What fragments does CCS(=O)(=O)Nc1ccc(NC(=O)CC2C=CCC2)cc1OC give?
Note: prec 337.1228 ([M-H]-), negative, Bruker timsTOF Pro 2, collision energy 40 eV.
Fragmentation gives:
93.0013 4 C2H5O2S-
121.0409 49
215.1169 9 C13H15N2O-
215.1219 7
229.0977 3 C13H13N2O2-
230.1061 100 C13H14N2O2-
243.1145 6 C14H15N2O2-
Collision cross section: 184.7
